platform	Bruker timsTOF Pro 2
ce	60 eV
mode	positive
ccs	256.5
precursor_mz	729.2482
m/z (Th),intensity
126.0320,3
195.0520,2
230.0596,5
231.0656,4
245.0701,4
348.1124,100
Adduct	[2M+Na]+
Formula	C18H16FN5O2
Fragments	126.0320 C7H5NNa+
Smiles	CC(C(=O)N1CCOc2cc(F)ccc21)n1nnc(-c2ccccc2)n1
